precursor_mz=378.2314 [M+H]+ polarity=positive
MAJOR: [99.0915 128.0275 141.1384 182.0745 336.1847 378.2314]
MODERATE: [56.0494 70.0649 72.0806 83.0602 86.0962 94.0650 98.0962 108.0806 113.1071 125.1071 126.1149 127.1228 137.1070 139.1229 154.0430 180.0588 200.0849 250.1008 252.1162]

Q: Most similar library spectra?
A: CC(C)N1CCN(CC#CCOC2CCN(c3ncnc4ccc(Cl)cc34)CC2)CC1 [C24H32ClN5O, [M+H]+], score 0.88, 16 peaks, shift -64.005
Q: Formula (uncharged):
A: C19H31N5OS
Q: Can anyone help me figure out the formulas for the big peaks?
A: 182.0745 C8H12N3S+; 141.1384 C8H17N2+; 128.0275 C4H6N3S+
Q: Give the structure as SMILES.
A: Cc1nnc(N2CCC(OCC#CCN3CCN(C(C)C)CC3)CC2)s1
Q: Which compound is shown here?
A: 1-(4-{[1-(5-methyl-1,3,4-thiadiazol-2-yl)piperidin-4-yl]oxy}but-2-yn-1-yl)-4-(propan-2-yl)piperazine
Q: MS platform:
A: Orbitrap ID-X
Q: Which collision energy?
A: NCE 45
